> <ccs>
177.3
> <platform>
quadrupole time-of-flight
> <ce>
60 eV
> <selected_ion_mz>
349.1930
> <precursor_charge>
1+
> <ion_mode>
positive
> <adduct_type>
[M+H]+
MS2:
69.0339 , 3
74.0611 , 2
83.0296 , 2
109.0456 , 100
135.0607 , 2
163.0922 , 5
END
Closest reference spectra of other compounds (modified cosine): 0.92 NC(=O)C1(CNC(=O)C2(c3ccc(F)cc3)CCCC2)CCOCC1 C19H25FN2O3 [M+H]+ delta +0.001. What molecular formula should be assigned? C19H25FN2O3. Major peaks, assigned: 163.0922 C11H12F+; 109.0456 C7H6F+. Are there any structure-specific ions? 109.0456 = fluorobenzyl. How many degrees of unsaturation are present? 8. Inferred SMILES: CC(O)C(NC(=O)C1CC1)C(=O)NC1CCCC1c1ccc(F)cc1.
